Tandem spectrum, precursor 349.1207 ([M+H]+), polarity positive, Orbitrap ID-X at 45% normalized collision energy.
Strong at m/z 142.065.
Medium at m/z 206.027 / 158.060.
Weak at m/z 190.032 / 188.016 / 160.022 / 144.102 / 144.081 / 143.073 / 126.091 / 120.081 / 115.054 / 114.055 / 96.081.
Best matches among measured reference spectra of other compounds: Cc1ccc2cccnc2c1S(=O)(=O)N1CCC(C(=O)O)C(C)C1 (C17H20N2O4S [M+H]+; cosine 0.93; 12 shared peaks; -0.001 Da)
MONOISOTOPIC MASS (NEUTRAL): 348.1144
Determine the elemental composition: C17H20N2O4S
SMILES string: CCC1C(C(=O)O)CCN1S(=O)(=O)c1c(C)ccc2cccnc12
